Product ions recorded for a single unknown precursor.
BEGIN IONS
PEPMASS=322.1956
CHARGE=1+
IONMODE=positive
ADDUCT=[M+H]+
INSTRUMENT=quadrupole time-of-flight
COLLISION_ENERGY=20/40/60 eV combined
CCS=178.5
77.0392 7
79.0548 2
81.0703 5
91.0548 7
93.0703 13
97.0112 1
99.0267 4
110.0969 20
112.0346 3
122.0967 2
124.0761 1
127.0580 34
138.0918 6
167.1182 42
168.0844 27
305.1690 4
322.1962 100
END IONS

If [M+H]+ is correct, the neutral compound is 322.1956 - 1.0073 = 321.1883 Da.
My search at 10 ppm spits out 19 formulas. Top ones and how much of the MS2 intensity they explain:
C14H28FN3O2S -0.9 ppm, 90%
C15H32NO2PS -2.5 ppm, 70%
C17H27N3OS +2.6 ppm, 100%
C10H24FN9S +7.4 ppm, 70%
In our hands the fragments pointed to C17H27N3OS: +2.6 ppm, RDBE 6.
Annotated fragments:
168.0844 C9H14NS+, loss of C8H14N2O
167.1182 C9H15N2O+, loss of C8H13NS
138.0918 C8H12NO+, loss of C9H16N2S
110.0969 C7H12N+, loss of C10H16N2OS
93.0703 C7H9+, loss of C10H19N3OS
91.0548 C7H7+, loss of C10H21N3OS
77.0392 C6H5+, loss of C11H23N3OS
Putative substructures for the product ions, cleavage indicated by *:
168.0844 *Cc1nc(C)c(C(C)(C)C)s1
167.1182 *CN1CC2CCCC2(C(N)=O)C1
110.0969 *N1CC2CCCC2(*)C1
With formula C17H27N3OS, the structure that explains the spectrum is CC(C)(C)c1sc(CN2CC3CCCC3(C(N)=O)C2)nc1C.
